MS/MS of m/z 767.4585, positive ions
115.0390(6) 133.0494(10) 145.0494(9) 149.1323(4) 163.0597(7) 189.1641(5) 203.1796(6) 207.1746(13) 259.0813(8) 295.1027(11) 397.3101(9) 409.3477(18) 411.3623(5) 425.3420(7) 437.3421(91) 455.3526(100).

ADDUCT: [M+H]+
NEUTRAL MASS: 766.4503
FORMULA: C41H66O13
FRAGMENTS: 455.3526 C30H47O3+, 437.3421 C30H45O2+, 409.3477 C29H45O+, 295.1027 C11H19O9+, 207.1746 C14H23O+
CLASS: Triterpenoids
NP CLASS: Terpenoids > Triterpenoids > Oleanane triterpenoids
SMILES: CC1(C)CCC2(C(=O)O)CCC3(C)C(=CCC4C5(C)CCC(OC6OCC(O)C(O)C6OC6OC(CO)C(O)C(O)C6O)C(C)(CO)C5CCC43C)C2C1
NAME: Cauloside C
INSTRUMENT: Orbitrap ID-X
COLLISION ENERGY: NCE 15
